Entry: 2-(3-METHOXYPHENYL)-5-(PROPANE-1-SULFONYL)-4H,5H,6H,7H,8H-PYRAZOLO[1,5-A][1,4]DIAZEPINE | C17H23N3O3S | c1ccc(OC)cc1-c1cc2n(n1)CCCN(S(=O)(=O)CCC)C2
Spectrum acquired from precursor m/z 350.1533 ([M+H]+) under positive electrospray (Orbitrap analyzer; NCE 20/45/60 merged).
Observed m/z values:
> 30 %: m/z 215.118 [C13H15N2O+] 350.153 [C17H24N3O3S+]
5–30 %: m/z 187.086 [C11H11N2O+] 188.094 [C11H12N2O+] 200.094 [C12H12N2O+] 228.113 [C13H14N3O+] 242.129 [C14H16N3O+]
≤ 5 %: m/z 44.049 [C2H6N+] 70.065 [C4H8N+] 150.058 [C5H12NO2S+] 159.080 189.102 [C11H13N2O+] 201.102 [C12H13N2O+] 214.097 [C12H12N3O+] 243.137 244.144 [C14H18N3O+]
